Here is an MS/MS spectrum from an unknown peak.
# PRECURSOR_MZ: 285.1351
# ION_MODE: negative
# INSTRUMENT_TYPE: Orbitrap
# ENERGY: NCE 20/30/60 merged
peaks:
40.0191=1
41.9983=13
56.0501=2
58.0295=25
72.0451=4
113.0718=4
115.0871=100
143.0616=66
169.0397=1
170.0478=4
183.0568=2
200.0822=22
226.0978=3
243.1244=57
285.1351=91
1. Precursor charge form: [M-H]-
2. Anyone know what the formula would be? C15H18N4O2
3. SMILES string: CC(=O)NCCN(C)C(=O)c1ccccc1-c1ncc[nH]1
